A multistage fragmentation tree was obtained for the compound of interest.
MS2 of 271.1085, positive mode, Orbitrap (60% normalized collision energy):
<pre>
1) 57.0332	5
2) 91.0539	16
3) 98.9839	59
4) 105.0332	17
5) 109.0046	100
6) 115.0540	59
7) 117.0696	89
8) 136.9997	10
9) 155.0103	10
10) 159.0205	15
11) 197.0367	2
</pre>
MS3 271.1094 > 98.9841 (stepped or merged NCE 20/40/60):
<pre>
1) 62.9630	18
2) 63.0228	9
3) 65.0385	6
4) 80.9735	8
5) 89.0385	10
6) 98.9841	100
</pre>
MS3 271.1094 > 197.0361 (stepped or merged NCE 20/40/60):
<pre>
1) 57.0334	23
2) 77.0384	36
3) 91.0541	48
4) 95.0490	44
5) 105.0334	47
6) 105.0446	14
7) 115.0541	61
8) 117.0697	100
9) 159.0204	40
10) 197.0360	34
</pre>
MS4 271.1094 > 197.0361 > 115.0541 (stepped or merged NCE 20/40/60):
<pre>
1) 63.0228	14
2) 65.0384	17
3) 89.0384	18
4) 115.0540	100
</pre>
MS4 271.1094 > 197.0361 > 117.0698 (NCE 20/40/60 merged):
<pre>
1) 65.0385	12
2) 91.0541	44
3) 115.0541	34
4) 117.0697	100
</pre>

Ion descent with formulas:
C13H20O4P+ -(C4H10O)-> C9H10O3P+ -(H3O3P)-> C9H7+
C13H20O4P+ -(C4H10O)-> C9H10O3P+ -(HO3P)-> C9H9+
{"adduct": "[M+H]+", "formula": "C13H19O4P", "smiles": "O(CC)P(=O)(OCC)C(C)C(=O)c1ccccc1"}
